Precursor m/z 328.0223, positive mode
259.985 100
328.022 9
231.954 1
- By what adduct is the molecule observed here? [M+H]+
- Which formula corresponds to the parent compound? C11H14BrN5S
- Rings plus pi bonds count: 7
- SMILES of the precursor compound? CSc1ncc(Br)c(NCCCn2ccnc2)n1
- Which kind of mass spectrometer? Orbitrap ID-X
- CE: NCE 20
